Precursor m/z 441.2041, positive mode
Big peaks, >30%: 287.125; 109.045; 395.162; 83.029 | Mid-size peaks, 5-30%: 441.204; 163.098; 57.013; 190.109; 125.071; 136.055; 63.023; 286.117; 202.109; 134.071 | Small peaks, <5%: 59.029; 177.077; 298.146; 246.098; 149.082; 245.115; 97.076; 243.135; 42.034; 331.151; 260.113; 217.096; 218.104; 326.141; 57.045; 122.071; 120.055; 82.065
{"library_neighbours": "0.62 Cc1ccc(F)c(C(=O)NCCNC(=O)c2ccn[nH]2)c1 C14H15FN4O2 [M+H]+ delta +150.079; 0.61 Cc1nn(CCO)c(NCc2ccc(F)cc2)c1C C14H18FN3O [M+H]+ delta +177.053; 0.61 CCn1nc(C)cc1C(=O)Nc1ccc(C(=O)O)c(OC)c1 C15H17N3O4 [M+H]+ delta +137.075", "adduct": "[M+H]+", "candidate_formulas": "C22H25FN6O3 (-0.9 ppm), C18H34Cl2F4N2O (-3.7 ppm), C27H30F2OS (-3.9 ppm), C12H26ClF5N10 (+4.0 ppm); 83 CHNOPSFCl formulas within 5 ppm", "formula": "C22H25FN6O3", "diagnostic_ions": "109.045 = fluorobenzyl", "smiles": "CCOCCn1c(=O)c2c(nc(-n3nc(C)cc3C)n2Cc2ccccc2F)n(C)c1=O", "instrument": "Orbitrap ID-X, MSn scans merged into one pseudo-MS2", "collision_energy": "merged NCE 20/30/40/60"}
